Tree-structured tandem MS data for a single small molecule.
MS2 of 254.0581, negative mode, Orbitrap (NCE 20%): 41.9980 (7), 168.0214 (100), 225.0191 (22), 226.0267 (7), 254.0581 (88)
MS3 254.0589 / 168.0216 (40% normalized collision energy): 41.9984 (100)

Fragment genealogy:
C12H13ClNO3-, minus C4H6O2 gives C8H7ClNO-
Question: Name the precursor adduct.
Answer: [M-H]-
Question: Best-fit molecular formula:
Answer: C12H14ClNO3
Question: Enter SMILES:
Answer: Cc1cc(Cl)ccc1C(=O)NC(C)CC(=O)O
